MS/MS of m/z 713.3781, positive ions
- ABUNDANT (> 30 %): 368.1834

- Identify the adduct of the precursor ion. [2M+Na]+
- Calc. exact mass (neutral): 345.1940
- Neutral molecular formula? C20H27NO4
- Instrument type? Bruker timsTOF Pro 2
- Which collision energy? 40 eV
- CCS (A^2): 257.0
